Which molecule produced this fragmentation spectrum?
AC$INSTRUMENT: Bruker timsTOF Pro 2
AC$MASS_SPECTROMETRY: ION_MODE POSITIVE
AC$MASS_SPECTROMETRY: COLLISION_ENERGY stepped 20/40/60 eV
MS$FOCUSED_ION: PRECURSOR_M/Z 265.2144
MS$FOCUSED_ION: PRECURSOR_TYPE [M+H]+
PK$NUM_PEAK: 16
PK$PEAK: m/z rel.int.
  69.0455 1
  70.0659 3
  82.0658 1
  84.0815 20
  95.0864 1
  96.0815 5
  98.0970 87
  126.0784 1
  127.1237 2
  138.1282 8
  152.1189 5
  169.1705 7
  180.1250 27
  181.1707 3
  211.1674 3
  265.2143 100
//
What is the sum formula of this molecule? C13H24N6. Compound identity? (cyclopropylmethyl)(methyl)({1-[(2-methyl-2H-1,2,3,4-tetrazol-5-yl)methyl]pyrrolidin-3-yl}methyl)amine. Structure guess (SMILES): CN(CC1CC1)CC1CCN(Cc2nnn(C)n2)C1.
